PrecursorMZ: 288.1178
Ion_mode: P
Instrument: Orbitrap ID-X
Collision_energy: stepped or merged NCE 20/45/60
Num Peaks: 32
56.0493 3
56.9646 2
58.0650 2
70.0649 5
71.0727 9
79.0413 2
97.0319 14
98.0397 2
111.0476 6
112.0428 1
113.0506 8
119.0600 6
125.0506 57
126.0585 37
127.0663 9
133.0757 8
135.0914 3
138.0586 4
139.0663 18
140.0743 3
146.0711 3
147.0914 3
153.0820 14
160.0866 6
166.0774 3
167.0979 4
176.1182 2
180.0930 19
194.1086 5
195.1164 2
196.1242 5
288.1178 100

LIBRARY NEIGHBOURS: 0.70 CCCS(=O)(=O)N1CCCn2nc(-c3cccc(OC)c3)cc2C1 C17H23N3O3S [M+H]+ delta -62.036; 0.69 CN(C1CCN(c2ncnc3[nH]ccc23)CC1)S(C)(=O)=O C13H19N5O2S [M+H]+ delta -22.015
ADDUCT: [M+H]+
FORMULA: C12H18FN3O2S
FRAGMENTS: 180.0930 C9H11FN3+; 153.0820 C8H10FN2+; 139.0663 C7H8FN2+; 133.0757 C8H9N2+; 127.0663 C6H8FN2+; 125.0506 C6H6FN2+; 113.0506 C5H6FN2+; 71.0727 C4H9N+
RDBE: 5
SMILES: c1cc(N2CCN(S(=O)(=O)CC)CC2C)c(F)cn1
